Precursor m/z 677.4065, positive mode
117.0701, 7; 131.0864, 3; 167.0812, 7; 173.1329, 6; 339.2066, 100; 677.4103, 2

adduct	[2M+H]+
formula	C21H26N2O2
precursor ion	C42H53N4O4+
smiles	CC1(C)CCc2ccccc2C(NC(=O)CCc2ccc(=O)[nH]c2)C1
instrument	Bruker timsTOF Pro 2
collision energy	stepped 20/40/60 eV
ccs	256.0
